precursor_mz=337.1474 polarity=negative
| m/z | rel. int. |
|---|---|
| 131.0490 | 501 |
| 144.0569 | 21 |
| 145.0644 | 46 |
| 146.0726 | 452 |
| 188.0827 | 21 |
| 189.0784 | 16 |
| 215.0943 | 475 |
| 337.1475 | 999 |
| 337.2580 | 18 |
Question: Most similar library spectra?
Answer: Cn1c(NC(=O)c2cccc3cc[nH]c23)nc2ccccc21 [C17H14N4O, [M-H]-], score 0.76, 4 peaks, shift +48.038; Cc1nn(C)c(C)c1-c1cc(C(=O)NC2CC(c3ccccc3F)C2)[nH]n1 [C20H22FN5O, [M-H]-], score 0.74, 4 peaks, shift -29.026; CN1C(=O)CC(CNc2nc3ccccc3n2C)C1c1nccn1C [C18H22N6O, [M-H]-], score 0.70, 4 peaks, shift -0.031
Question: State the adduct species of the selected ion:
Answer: [M-H]-
Question: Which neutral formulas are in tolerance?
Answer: C19H19FN4O (+1.1 ppm), C12H16F2N10 (+5.7 ppm), C14H26O9 (-8.9 ppm); 49 CHNOPSFCl formulas within 10 ppm
Question: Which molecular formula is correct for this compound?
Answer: C19H19FN4O
Question: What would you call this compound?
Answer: 2-ethyl-N-[(1r,3r)-3-(2-fluorophenyl)cyclobutyl]-3H-imidazo[4,5-b]pyridine-7-carboxamide
Question: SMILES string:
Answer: CCc1nc2c(C(=O)NC3CC(c4ccccc4F)C3)ccnc2[nH]1
Question: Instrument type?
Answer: Bruker timsTOF Pro 2
Question: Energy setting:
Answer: 20/40/60 eV combined
Question: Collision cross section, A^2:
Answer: 188.2
